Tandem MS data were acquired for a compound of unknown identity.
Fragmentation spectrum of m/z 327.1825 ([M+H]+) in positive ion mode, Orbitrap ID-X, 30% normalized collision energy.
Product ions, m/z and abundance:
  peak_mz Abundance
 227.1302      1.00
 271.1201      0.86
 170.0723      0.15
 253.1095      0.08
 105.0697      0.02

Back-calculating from [M+H]+, 327.1825 - 1.0073 yields a neutral mass of 326.1752 Da.
Taking C15H23FN4O3 from the 17 candidates at 5 ppm (-0.6 ppm error, RDBE 6).
Observed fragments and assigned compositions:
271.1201 C11H16FN4O3+, loss of butene (C4H8)
253.1095 C11H14FN4O2+, loss of C4H10O
227.1302 C10H16FN4O+, loss of a Boc group, as isobutene + CO2 (C5H8O2)
170.0723 C7H9FN3O+, loss of C8H15NO2
Our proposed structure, Cc1nc(N(C)CC2CN(C(=O)OC(C)(C)C)C2)[nH]c(=O)c1F, matches the formula C15H23FN4O3.
